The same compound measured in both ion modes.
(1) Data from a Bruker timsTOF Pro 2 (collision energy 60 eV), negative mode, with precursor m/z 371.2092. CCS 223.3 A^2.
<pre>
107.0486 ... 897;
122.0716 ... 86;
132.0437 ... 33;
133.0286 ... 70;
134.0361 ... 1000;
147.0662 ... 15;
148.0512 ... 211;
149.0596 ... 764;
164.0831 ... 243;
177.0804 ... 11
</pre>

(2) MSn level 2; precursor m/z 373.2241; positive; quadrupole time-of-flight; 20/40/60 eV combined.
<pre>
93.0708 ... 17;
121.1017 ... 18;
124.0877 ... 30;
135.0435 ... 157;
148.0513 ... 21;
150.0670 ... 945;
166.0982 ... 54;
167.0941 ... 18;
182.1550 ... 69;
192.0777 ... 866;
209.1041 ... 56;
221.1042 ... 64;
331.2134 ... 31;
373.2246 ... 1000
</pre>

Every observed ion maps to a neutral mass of 372.2165 from 371.2092 as [M-H]-; 372.2168 from 373.2241 as [M+H]+.
FORMULA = C20H28N4O3
FRAGMENTS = from the [M-H]- precursor, 164.0831 C8H10N3O-; 149.0596 C9H9O2-; 148.0512 C7H6N3O-; 134.0361 C6H4N3O-; 107.0486 C7H7O-
SMILES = CC(=O)N(C)c1ccc(NC(=O)N2CC3(CCC3)C2C2CCOCC2)cn1
NAME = N-[6-(N-methylacetamido)pyridin-3-yl]-1-(oxan-4-yl)-2-azaspiro[3.3]heptane-2-carboxamide
